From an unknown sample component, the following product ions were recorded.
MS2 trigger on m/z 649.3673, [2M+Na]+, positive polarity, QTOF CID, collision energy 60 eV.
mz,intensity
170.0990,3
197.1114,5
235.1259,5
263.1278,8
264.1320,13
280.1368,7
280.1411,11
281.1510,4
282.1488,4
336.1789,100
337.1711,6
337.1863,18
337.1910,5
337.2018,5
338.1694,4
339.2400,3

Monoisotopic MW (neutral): 313.1903. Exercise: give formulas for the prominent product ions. 336.1789 C17H23N5NaO+, 263.1278 C14H16N4Na+. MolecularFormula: C17H23N5O. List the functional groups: amide; secondary amine; benzene ring. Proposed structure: CNC(=O)CC(C)NCc1nnn(-c2ccccc2)c1C1CC1. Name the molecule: 3-{[(5-cyclopropyl-1-phenyl-1H-1,2,3-triazol-4-yl)methyl]amino}-N-methylbutanamide.
